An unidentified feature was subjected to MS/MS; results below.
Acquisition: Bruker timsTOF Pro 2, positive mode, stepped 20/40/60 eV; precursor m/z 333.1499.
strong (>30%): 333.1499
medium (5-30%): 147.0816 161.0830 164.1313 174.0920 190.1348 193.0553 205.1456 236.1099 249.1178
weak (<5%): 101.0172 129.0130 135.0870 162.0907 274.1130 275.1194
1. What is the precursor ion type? [M+H]+
2. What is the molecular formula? C15H20N6OS
3. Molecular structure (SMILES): CCCCc1c(C)nc2nc(SCc3nnc(C)o3)nn2c1C
4. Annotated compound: 2-[({6-butyl-5,7-dimethyl-[1,2,4]triazolo[1,5-a]pyrimidin-2-yl}sulfanyl)methyl]-5-methyl-1,3,4-oxadiazole
